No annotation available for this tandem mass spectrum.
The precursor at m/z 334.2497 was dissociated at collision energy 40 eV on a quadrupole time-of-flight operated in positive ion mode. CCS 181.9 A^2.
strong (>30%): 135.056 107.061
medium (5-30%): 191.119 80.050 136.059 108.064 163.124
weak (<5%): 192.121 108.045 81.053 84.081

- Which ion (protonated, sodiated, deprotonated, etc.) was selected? [M+H]+
- Formula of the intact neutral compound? C19H31N3O2
- Annotation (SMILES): CCCOC1CCCN(C(=O)c2cnn(C(C)CC)c2C2CC2)C1
- Name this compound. 1-[1-(butan-2-yl)-5-cyclopropyl-1H-pyrazole-4-carbonyl]-3-propoxypiperidine
